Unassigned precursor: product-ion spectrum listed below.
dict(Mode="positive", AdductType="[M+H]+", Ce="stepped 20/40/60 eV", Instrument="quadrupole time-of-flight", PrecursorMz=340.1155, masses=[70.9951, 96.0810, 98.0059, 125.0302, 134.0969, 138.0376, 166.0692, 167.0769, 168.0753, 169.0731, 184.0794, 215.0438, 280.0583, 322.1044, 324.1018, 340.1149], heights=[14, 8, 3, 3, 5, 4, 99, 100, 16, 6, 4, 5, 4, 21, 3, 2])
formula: C15H21N3O2S2
smiles: CC(C)c1noc(CS(=O)Cc2csc(C3CCCC3)n2)n1
